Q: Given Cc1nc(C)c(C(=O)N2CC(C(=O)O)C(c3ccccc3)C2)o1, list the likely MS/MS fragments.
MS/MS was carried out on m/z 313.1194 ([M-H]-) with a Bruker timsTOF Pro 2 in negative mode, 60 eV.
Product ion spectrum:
pico 96.045 intens. 35 <C5H6NO->; pico 115.055 intens. 54 <C9H7->; pico 117.070 intens. 100 <C9H9->
